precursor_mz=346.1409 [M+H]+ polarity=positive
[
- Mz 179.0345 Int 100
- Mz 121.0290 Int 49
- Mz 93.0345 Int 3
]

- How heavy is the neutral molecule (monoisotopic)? 345.1325
- Formula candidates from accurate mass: C13H26F2NO3PS (-0.8 ppm), C17H25ClFNOS (+2.0 ppm), C9H21ClFN7O4 (+2.5 ppm), C17H19N3O5 (+3.3 ppm), C17H22ClF2NO2 (+8.4 ppm); 61 CHNOPSFCl formulas within 10 ppm
- Composition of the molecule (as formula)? C17H19N3O5
- IHD? 10
- Moieties: carboxylic acid, amide, benzene ring
- Connectivity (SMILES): c1cc(C(=O)NC2(c3noc(C)n3)CCCC2)ccc1OCC(=O)O
- Instrument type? Bruker timsTOF Pro 2
- Energy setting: 40 eV
- CCS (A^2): 185.4
